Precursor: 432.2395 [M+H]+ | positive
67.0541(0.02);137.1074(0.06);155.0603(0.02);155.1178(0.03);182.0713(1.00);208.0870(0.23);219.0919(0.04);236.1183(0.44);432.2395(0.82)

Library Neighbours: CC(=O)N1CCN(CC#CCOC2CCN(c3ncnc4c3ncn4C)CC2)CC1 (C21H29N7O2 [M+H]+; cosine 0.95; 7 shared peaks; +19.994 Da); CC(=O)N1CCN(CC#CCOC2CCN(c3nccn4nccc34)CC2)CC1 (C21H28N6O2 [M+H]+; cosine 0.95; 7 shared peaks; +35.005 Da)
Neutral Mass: 431.2321
Formula: C25H29N5O2
Groups: amide, tertiary amine, nitrile, benzene ring, pyridine, piperidine, piperazine
Smiles: CC(=O)N1CCN(CC#CCOC2CCN(c3nc4ccccc4cc3C#N)CC2)CC1
Instrument: Orbitrap ID-X
Collision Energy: merged NCE 20/45/60
